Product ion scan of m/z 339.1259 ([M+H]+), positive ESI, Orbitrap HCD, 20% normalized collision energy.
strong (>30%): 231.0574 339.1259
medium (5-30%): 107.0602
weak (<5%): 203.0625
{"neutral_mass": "338.1186", "candidate_formulas": "C20H19ClN2O (+0.1 ppm), C15H24F2O2S2 (+0.1 ppm), C10H17ClF2N8O (+1.3 ppm), C10H16F6N4O2 (+2.6 ppm), C16H20FN2O3P (-2.8 ppm); 37 CHNOPSFCl formulas within 5 ppm", "formula": "C20H19ClN2O", "fragments": "231.0574 C14H12ClO+, 107.0602 C6H7N2+", "smiles": "Clc1ccc(COc2cccc(CNCc3ccccn3)c2)cc1", "name": "N-{3-[(4-chlorobenzyl)oxy]benzyl}-N-(2-pyridinylmethyl)amine"}
